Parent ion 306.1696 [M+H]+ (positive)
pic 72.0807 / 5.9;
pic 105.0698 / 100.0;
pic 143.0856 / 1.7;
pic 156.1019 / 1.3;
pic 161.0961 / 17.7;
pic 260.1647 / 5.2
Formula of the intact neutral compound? C17H23NO4
Neutral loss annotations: CH2O2 (formic acid (or H2O + CO)) to 260.1647
Q: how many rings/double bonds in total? 7
Tentative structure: CCCN(Cc1ccc(C)cc1)C(=O)C1CCC(C(=O)O)O1
Which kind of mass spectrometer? Orbitrap ID-X
Energy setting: 30% (normalized)
